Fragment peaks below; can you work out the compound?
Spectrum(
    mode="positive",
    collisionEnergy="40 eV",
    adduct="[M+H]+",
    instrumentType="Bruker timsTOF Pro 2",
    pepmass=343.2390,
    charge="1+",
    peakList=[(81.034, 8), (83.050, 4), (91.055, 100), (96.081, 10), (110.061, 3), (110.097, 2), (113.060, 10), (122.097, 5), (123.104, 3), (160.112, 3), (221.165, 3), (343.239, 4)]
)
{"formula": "C21H30N2O2", "smiles": "C12CCN(C(=O)C3(COC)CC3)CC1CCCN2Cc1ccccc1"}
